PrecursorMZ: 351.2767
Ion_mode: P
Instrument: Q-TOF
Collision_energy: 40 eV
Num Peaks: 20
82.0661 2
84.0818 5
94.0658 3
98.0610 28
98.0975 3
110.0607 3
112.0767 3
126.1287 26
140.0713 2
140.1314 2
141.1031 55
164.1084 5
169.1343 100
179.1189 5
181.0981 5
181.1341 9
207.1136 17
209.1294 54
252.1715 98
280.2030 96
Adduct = [M+H]+
Neutral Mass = 350.2682
Precursor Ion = C19H35N4O2+
Fragments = 280.2030 C15H26N3O2+, 252.1715 C13H22N3O2+, 169.1343 C9H17N2O+
Neutral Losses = C4H9N (pyrrolidine) to 280.2030
Diagnostic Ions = 84.0818 = tetrahydropyridinium (piperidine type)
Formula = C19H34N4O2
Rdbe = 5
Groups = amide; tertiary amine; urea; piperidine; pyrrolidine
Smiles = CCN(CC)C1CCN(C(=O)C2CCCN(C(=O)N3CCCC3)C2)C1
